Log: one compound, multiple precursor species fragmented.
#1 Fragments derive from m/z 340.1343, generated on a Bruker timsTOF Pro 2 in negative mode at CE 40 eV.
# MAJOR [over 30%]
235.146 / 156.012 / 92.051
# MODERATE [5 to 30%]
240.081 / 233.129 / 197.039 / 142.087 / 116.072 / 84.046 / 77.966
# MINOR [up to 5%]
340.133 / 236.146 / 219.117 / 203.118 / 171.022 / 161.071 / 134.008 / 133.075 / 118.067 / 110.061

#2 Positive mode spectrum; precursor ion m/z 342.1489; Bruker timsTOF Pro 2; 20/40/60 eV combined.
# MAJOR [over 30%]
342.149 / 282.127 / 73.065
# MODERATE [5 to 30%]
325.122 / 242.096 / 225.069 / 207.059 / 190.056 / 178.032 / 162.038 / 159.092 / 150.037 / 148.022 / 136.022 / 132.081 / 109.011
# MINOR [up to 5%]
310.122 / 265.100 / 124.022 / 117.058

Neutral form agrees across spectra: 341.1416 from 340.1343 as [M-H]-, 341.1416 from 342.1489 as [M+H]+.
Which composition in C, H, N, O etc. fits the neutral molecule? C15H23N3O4S
Interpreted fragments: from the [M+H]+ precursor, 282.127 C13H20N3O2S+, 242.096 C10H16N3O2S+, 225.069 C10H13N2O2S+, 150.037 C8H8NS+, 73.065 C4H9O+
SMILES: CCC(OC)C(=O)N1CCN(c2ccccc2S(N)(=O)=O)CC1
